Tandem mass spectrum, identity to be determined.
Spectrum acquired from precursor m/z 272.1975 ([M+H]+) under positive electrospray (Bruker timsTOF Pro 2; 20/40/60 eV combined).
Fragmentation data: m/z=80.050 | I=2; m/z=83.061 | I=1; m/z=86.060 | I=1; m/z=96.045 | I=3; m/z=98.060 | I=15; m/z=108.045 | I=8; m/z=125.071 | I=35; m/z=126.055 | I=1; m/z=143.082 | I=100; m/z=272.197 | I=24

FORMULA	C13H25N3O3
SMILES	C(C(=O)N(C(C)C)C(C)C)N1CCC(O)(C(N)=O)C1
NAME	1-{[bis(propan-2-yl)carbamoyl]methyl}-3-hydroxypyrrolidine-3-carboxamide
